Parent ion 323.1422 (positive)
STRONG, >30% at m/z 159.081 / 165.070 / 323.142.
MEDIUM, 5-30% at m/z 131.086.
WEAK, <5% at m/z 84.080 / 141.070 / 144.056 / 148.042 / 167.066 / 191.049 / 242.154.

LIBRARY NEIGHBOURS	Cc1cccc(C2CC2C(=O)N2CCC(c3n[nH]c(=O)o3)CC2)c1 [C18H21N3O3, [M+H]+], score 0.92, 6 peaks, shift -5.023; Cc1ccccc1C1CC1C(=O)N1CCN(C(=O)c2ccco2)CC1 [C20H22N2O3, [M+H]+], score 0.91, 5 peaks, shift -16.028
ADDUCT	[M+H]+
CANDIDATE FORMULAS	C16H22N2O3S (-0.6 ppm), C16H19F5O (-2.1 ppm), C10H23N6O2PS (+2.6 ppm), C15H27ClO3S (-6.3 ppm), C12H23F4O3P (+8.8 ppm); 46 CHNOPSFCl formulas within 10 ppm
FORMULA	C16H22N2O3S
FRAGMENTS	165.070 C5H13N2O2S+, 159.081 C11H11O+, 131.086 C10H11+
DIAGNOSTIC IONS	84.080 = tetrahydropyridinium (piperidine type)
SMILES	Cc1ccccc1C1CC1C(=O)N1CCCC(S(N)(=O)=O)C1
INSTRUMENT	Bruker timsTOF Pro 2
COLLISION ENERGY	20 eV
CCS	171.2
